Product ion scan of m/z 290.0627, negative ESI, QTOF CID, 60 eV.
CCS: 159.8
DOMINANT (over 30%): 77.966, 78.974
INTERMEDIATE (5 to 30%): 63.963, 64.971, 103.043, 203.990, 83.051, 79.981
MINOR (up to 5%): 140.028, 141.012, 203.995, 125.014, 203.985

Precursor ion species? [M-H]-
Determine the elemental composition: C12H18ClNO3S
Annotation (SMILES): CCC(CCO)NS(=O)(=O)c1cccc(Cl)c1C
